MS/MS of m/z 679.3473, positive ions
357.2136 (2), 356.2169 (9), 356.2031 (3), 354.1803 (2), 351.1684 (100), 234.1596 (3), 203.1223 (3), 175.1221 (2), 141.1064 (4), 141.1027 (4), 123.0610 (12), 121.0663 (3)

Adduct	[2M+Na]+
Formula	C19H24N2O3
Fragments	351.1684 C19H24N2NaO3+
Smiles	O=C(Cc1ccc(N2CCCC2=O)cc1)N1CC2(CCOCC2)C1
Instrument	Bruker timsTOF Pro 2
Collision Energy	60 eV
Ccs	262.9
